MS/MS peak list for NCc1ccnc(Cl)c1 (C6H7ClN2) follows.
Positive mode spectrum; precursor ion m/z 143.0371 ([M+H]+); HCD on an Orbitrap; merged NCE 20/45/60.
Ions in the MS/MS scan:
Mz = { 51.0229,63.0229,72.9838,78.0337,80.0494,90.0338,91.0416,98.9996,107.0604,108.0682,114.0105,126.0106,143.0372 };
rel = { 2,3,6,11,10,7,3,9,15,4,96,27,100 };
annotation = ["","C5H3+","","C5H4N+","C5H6N+","C6H4N+","C6H5N+","","C6H7N2+","C6H8N2+","C5H5ClN+","C6H5ClN+","C6H8ClN2+"]
